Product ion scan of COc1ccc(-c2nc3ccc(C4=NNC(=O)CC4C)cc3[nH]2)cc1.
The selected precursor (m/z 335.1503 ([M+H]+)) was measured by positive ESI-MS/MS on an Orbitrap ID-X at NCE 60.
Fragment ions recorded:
(319.1191,1.00) <C18H15N4O2+>,
(250.0973,0.33) <C15H12N3O+>,
(224.0943,0.31) <C14H12N2O+>,
(249.1022,0.29),
(291.1240,0.23) <C17H15N4O+>,
(292.1322,0.21),
(263.1177,0.14) <C17H15N2O+>,
(207.0789,0.10) <C13H9N3+>,
(304.0960,0.06) <C17H12N4O2+>,
(235.0738,0.05),
(276.1021,0.05),
(320.1269,0.05) <C18H16N4O2+>,
(335.1503,0.05) <C19H19N4O2+>,
(277.1088,0.04) <C16H13N4O+>,
(248.0943,0.02) <C16H12N2O+>,
(220.0994,0.02)
